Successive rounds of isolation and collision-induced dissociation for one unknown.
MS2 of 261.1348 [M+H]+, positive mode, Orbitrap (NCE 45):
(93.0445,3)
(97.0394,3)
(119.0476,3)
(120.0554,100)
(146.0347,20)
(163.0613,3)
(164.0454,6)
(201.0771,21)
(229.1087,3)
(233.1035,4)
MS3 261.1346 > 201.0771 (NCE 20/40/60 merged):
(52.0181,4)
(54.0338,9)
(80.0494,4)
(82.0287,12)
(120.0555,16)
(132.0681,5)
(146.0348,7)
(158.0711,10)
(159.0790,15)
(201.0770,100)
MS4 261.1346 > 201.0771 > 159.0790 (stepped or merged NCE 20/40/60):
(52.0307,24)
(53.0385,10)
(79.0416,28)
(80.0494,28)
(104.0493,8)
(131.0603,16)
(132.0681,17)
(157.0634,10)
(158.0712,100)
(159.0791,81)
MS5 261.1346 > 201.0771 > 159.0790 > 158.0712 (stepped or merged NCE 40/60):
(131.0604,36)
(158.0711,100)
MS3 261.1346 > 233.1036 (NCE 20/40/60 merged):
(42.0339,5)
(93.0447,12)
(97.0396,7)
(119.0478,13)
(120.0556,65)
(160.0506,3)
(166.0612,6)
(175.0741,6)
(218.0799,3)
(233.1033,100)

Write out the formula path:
C13H17N4O2+ -(C3H8O)-> C10H9N4O+ -(CNO)-> C9H9N3+ -(H)-> C9H8N3+
C13H17N4O2+ -(C2H4)-> C11H13N4O2+
FORMULA	C13H16N4O2
SMILES	COC1(CNC(=O)c2cnc3cccnn23)CCC1
